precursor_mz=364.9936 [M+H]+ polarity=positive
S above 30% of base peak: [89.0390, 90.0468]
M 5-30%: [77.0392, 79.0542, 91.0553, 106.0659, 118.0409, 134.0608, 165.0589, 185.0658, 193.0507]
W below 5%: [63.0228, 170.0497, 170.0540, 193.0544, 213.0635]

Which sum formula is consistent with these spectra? C15H10BrFN2O3
Best-matching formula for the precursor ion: C15H11BrFN2O3+
Peak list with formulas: 118.0409 C8H6O+, 90.0468 C7H6+, 89.0390 C7H5+, 79.0542 C6H7+
Calculate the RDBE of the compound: 11
Structure, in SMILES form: NC(=O)c1cccc(Cn2c(=O)oc3cc(F)c(Br)cc32)c1
Which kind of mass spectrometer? Bruker timsTOF Pro 2
CE: 60 eV
CCS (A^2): 177.9
